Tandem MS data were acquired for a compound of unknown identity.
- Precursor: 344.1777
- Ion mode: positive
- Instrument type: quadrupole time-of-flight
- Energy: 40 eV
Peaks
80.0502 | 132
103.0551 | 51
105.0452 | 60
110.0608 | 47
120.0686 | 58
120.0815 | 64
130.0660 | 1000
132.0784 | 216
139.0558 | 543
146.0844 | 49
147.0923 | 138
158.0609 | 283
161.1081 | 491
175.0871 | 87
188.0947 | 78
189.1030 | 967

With [M+H]+ as the ion type, we get M = 344.1777 - 1.0073 = 343.1704.
Candidate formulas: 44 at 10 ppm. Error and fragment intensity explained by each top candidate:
C16H23F2N3O3 -0.9 ppm, 100%
C19H22FN3O2 +2.4 ppm, 100%
C17H27FNO3P -2.4 ppm, 100%
C22H21N3O +5.7 ppm, 95%
C16H26FN3O2S -7.4 ppm, 100%
While C19H22FN3O2 and C16H23F2N3O3 explain an equal share of the peaks, the assignment goes to C19H22FN3O2 (+2.4 ppm, RDBE 10).
Peak-by-peak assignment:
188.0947 C11H12N2O+, loss of C8H11FNO
175.0871 C10H11N2O+, loss of C9H12FNO
139.0558 C8H8FO+, loss of C11H15N3O
120.0686 C7H8N2+, loss of C12H15FNO2
105.0452 C6H5N2+, loss of C13H18FNO2
It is (4S,5R)-4-({[(2-fluoro-3-methoxyphenyl)methyl]amino}methyl)-1-methyl-5-(pyridin-4-yl)pyrrolidin-2-one, C19H22FN3O2; SMILES string COc1cccc(CNCC2CC(=O)N(C)C2c2ccncc2)c1F.
